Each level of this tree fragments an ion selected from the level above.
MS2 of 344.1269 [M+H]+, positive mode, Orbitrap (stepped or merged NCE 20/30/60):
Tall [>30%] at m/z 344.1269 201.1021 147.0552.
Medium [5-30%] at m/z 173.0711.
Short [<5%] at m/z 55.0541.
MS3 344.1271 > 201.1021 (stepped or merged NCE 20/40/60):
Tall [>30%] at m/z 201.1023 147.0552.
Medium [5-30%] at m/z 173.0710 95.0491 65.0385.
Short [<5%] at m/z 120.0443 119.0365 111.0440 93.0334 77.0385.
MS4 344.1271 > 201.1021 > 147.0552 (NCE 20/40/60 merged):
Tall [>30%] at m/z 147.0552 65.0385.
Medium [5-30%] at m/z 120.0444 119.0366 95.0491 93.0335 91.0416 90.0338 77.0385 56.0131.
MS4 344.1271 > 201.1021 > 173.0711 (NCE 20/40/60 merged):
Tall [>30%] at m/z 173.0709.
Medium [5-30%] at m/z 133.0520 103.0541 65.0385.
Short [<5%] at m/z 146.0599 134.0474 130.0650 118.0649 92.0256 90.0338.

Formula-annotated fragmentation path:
C17H19ClN5O+ -(C5H6ClN3)-> C12H13N2O+ -(C4H6)-> C8H7N2O+
C17H19ClN5O+ -(C5H6ClN3)-> C12H13N2O+ -(C2H4)-> C10H9N2O+
Empirical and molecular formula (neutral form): C17H18ClN5O. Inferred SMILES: CN(c1ncc(Cl)cn1)C1CCN(c2nc3ccccc3o2)CC1. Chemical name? N-[1-(1,3-benzoxazol-2-yl)piperidin-4-yl]-5-chloro-N-methylpyrimidin-2-amine.
